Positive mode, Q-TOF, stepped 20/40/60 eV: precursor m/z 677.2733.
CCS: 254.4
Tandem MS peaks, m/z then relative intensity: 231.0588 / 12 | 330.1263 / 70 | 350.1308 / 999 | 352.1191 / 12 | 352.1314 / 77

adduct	[2M+Na]+
formula	C15H22FN3O2S
smiles	O=C(NCCc1nc2c(s1)CCCC2)N1CCC(F)(CO)C1
name	3-fluoro-3-(hydroxymethyl)-N-[2-(4,5,6,7-tetrahydro-1,3-benzothiazol-2-yl)ethyl]pyrrolidine-1-carboxamide
